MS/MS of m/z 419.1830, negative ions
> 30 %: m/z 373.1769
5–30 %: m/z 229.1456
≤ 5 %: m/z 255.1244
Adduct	[M+HCOO]-
Formula	C21H22N6O
Fragments	373.1769 C21H21N6O-; 255.1244 C14H15N4O-; 229.1456 C13H17N4-
Neutral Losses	CH2O2 (formic acid from the adduct) to 373.1769
Rdbe	14
Class	Benzene and substituted derivatives / N-phenylureas
Name	Glasdegib
Smiles	c1cc(NC(=O)NC2CCN(C)C(c3nc4ccccc4[nH]3)C2)ccc1C#N
Instrument	Orbitrap ID-X
Collision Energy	NCE 15
